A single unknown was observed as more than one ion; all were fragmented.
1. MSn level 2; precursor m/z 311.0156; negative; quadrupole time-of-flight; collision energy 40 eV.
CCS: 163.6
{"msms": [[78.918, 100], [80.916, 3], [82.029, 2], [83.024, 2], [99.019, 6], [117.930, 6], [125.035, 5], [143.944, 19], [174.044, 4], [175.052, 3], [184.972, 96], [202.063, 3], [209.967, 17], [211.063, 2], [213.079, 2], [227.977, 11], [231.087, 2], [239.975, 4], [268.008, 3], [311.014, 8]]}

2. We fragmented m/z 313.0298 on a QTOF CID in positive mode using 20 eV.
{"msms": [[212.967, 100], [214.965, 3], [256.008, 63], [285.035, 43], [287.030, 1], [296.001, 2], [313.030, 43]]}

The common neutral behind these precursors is 312.0229 from 311.0156 as [M-H]-; 312.0225 from 313.0298 as [M+H]+.
1. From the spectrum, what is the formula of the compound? C11H13BrN4O2
2. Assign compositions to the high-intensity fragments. from the [M-H]- precursor, 227.977 C7H7BrN3O-; 209.967 C7H5BrN3-; 184.972 C6H6BrN2-; 99.019 C3H3N2O2-; 78.918 Br-
3. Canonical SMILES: O=C1CN(C(=O)c2[nH]nc(C3CC3)c2Br)CCN1
